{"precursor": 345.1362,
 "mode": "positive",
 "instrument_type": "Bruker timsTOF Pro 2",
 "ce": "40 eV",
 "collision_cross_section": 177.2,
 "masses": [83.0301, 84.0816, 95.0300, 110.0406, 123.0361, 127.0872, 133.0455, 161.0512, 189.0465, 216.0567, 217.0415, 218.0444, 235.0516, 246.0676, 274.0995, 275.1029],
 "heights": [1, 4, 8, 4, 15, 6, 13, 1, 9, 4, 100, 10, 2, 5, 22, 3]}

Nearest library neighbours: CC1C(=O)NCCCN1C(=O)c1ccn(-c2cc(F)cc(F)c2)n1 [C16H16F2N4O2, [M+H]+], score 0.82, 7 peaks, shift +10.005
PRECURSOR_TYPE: [M+H]+
Which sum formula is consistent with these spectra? C17H17FN4O3
Detected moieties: amide; lactam; benzene ring; aryl fluoride
Propose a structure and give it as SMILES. CC1C(=O)NCCCN1C(=O)c1ccc(=O)n(-c2ccc(F)cc2)n1
